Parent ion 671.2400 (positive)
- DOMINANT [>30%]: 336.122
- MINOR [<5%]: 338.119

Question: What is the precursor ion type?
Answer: [2M+H]+
Question: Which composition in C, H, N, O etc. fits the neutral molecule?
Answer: C15H18ClN5O2
Question: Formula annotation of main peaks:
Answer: 336.122 C15H19ClN5O2+
Question: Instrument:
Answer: Bruker timsTOF Pro 2
Question: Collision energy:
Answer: 20 eV
Question: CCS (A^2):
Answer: 239.5
